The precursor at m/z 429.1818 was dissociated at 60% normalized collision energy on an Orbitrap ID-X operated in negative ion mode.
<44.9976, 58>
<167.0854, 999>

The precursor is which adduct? [M+HCOO]-
Candidate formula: C25H24N2O2
Q: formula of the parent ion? C26H25N2O4-
Does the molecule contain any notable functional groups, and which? amide; benzene ring
Structure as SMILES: CC(=O)N1CCCc2cc(NC(=O)Cc3ccc(-c4ccccc4)cc3)ccc21
